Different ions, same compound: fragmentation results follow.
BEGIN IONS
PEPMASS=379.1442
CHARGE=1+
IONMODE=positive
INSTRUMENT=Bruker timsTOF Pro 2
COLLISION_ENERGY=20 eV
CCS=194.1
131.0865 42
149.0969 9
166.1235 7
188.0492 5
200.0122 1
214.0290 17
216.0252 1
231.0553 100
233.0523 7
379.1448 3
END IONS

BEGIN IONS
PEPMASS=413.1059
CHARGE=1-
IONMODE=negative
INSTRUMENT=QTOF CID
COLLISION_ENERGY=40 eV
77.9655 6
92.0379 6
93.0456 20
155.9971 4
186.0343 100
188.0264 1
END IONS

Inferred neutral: 378.1369 from 379.1442 as [M+H]+; 378.1365 from 413.1059 as [M+Cl]-
- Formula: C17H22N4O4S
- Fragment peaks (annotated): from the [M+H]+ precursor, 166.1235 C10H16NO+; 149.0969 C10H13O+; 131.0865 C10H11+
- Annotated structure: CNS(=O)(=O)c1ccc(NC(=O)NC(CCCO)c2ccccc2)nc1
- Substance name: 1-(4-hydroxy-1-phenylbutyl)-3-[5-(methylsulfamoyl)pyridin-2-yl]urea
